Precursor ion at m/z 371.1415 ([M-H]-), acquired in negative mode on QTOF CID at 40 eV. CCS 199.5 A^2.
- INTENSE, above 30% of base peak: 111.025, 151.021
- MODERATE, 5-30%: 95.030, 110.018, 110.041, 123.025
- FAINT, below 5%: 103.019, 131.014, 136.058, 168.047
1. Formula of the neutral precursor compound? C20H21FN2O4
2. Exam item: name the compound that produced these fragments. 4-({4-[2-(4-fluorophenoxy)acetyl]piperazin-1-yl}methyl)benzoic acid
3. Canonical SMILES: O=C(O)c1ccc(CN2CCN(C(=O)COc3ccc(F)cc3)CC2)cc1
